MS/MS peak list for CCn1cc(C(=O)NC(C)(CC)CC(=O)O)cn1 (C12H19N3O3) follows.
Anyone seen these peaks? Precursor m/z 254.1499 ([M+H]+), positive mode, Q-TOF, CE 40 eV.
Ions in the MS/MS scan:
intense, > 30 %: 95.0247, 123.0563. moderate, 5–30 %: 97.0765, 96.0454, 68.0132, 69.0454. faint, ≤ 5 %: 140.0819, 73.0655, 97.0667, 105.0458, 70.0297.
CCS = 163.6
